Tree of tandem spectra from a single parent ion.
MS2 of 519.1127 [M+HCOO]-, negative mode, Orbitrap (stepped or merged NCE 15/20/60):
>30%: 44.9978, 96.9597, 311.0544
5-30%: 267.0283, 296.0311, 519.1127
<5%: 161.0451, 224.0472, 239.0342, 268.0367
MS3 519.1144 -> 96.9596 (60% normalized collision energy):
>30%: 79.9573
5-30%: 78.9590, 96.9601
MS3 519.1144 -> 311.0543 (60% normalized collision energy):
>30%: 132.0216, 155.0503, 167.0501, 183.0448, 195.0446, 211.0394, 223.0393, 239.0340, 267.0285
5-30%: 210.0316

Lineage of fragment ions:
C24H23O13- -(C7H12O7)-> C17H11O6-
Question: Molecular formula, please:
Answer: C23H22O11
Question: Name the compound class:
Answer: Phenylpropanoids and polyketides > Isoflavonoids > Isoflavonoid O-glycosides
Question: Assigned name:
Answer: 5-Methoxy-4'-(beta-D-glucopyranosyloxy)-6,7-(methylenedioxy)isoflavone
Question: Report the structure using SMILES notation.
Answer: COc1c2c(cc3occ(-c4ccc(OC5OC(CO)C(O)C(O)C5O)cc4)c(=O)c13)OCO2
